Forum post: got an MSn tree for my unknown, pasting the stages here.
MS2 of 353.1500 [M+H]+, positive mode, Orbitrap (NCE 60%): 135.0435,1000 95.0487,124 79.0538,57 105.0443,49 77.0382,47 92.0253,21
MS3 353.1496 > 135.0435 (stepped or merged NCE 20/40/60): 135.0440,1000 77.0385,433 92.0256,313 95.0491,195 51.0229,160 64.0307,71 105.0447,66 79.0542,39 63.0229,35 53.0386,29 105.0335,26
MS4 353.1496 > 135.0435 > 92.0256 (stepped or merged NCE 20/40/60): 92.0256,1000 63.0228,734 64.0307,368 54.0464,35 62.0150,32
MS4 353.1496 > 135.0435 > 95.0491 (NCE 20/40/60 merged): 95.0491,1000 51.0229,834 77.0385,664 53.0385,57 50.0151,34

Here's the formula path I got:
C20H21N2O4+ -(C12H14N2O2)-> C8H7O2+ -(C2H3O)-> C6H4O+
C20H21N2O4+ -(C12H14N2O2)-> C8H7O2+ -(C2O)-> C6H7O+
Formula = C20H20N2O4
Smiles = COC(=O)C(Cc1c[nH]c2ccccc12)NC(=O)c1ccccc1OC
